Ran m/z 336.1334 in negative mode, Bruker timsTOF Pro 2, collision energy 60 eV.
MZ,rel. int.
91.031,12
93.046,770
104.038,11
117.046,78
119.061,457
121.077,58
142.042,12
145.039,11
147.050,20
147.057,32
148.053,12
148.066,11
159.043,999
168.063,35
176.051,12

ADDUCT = [M-H]-
FORMULA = C17H18F3N3O
SMILES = Cc1cc(C(F)(F)F)ccc1CNC(=O)C1CCCc2[nH]ncc21
